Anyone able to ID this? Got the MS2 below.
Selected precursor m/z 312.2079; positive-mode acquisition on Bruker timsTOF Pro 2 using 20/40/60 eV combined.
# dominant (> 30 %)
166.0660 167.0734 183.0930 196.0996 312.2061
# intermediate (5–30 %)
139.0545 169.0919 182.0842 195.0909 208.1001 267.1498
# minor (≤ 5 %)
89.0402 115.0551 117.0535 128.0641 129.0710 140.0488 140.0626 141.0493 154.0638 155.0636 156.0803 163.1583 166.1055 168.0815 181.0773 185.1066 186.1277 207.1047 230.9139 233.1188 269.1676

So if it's [M+H]+, the molecule itself is 312.2079 - 1.0073 = 311.2006 Da.
We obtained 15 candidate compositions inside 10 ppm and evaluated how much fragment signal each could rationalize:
C17H30NO2P -2.5 ppm, 60%
C19H25N3O +2.8 ppm, 93%
C18H30ClNO -3.1 ppm, 58%
C11H29N5O3S +4.9 ppm, 89%
C19H25N3O accounts for the largest share of fragment intensity and is selected (+2.8 ppm, RDBE 9).
Peak-by-peak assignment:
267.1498 C17H19N2O+, loss of dimethylamine or ethylamine (C2H7N)
208.1001 C14H12N2+, loss of C5H14NO
196.0996 C13H12N2+, loss of C6H14NO
183.0930 C12H11N2+, loss of C7H15NO
167.0734 C12H9N+, loss of C7H17N2O
166.0660 C12H8N+, loss of C7H18N2O
139.0545 C11H7+, loss of C8H19N3O
Substructures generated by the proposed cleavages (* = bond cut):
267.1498 *Cc1cccc(-c2ccc(NCC3CCCO3)nc2)c1
167.0734 *Cc1cccc(-c2ccc(*)nc2)c1
166.0660 *Cc1cccc(-c2ccc(*)nc2)c1
Our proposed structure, CN(C)Cc1cccc(-c2ccc(NCC3CCCO3)nc2)c1, matches the formula C19H25N3O.
A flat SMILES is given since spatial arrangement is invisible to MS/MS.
